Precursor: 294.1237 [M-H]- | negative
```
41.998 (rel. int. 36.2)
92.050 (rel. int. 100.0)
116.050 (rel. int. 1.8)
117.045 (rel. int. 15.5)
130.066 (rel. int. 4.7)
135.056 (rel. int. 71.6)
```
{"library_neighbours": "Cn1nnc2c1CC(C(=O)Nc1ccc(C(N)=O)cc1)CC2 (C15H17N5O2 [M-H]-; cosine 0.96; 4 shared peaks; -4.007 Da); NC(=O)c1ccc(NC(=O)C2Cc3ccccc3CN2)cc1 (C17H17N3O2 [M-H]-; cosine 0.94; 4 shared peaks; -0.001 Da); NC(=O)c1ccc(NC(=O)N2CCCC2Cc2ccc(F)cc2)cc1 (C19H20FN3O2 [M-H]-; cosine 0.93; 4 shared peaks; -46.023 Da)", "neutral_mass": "295.1321", "candidate_formulas": "C9H21N5O4S (-1.5 ppm), C17H17N3O2 (-3.7 ppm), C8H19FN7O2P (-4.1 ppm); 13 CHNOPSFCl formulas within 5 ppm", "formula": "C17H17N3O2", "fragments": "135.056 C7H7N2O-; 130.066 C9H8N-; 117.045 C7H5N2-; 92.050 C6H6N-; 41.998 CNO-", "diagnostic_ions": "41.998 = cyanate", "rdbe": "11", "smiles": "NC(=O)c1ccc(NC(=O)N2CCc3ccccc3C2)cc1", "instrument": "Orbitrap ID-X", "collision_energy": "NCE 60"}
